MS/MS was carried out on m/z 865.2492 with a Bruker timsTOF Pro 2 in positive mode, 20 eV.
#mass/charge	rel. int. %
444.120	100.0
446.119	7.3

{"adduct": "[2M+Na]+", "formula": "C22H20ClN5O2", "rdbe": "15"}
